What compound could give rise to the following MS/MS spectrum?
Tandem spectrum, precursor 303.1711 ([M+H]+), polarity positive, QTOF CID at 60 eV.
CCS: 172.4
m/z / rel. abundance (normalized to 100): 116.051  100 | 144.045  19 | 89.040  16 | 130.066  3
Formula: C17H22N2O3
Smiles: COCC1CN(C(=O)c2ccc3[nH]ccc3c2)CC(C)(C)O1
